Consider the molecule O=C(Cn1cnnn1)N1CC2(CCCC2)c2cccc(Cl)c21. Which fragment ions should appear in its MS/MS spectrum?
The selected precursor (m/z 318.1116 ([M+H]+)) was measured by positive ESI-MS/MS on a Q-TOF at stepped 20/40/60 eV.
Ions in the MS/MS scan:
MAJOR, over 30% at m/z 143.0734 [C10H9N+]; 171.1046 [C12H13N+]; 206.0736 [C12H13ClN+]; 262.1110.
MODERATE, 5 to 30% at m/z 140.0267 [C7H7ClN+]; 164.0267 [C9H7ClN+]; 208.0862; 220.0892 [C13H15ClN+].
